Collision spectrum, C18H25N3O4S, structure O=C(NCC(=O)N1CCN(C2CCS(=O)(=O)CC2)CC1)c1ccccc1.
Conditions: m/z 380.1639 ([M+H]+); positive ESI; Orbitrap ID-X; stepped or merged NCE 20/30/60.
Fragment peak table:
MZ = [44.049, 67.054, 69.069, 87.091, 95.049, 105.033, 133.031, 134.060, 162.055, 219.116, 380.163]
int = [2.2, 6.1, 4.1, 16.1, 3.7, 72.1, 14.2, 13.5, 19.9, 100.0, 16.5]
label = ["C2H6N+", "C5H7+", "C5H9+", "C4H11N2+", "C6H7O+", "C7H5O+", "C5H9O2S+", "C8H8NO+", "C9H8NO2+", "C9H19N2O2S+", "C18H26N3O4S+"]
